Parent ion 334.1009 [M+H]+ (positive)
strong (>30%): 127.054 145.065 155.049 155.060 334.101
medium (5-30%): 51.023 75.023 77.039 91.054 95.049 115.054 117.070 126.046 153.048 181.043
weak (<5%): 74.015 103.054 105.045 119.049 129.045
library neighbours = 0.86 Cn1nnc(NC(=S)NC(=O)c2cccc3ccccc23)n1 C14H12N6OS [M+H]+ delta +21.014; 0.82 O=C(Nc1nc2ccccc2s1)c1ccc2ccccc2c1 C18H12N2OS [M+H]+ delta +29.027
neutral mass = 333.0936
formula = C19H15N3OS
fragments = 155.049 C11H7O+, 127.054 C10H7+, 126.046 C10H6+, 77.039 C6H5+
groups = amide; benzene ring; pyridine; thiazole
smiles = Cc1cc(C)c2sc(NC(=O)c3ccc4ccccc4c3)nc2n1
instrument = Orbitrap ID-X, MSn scans merged into one pseudo-MS2
collision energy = stepped or merged NCE 20/40/45/60
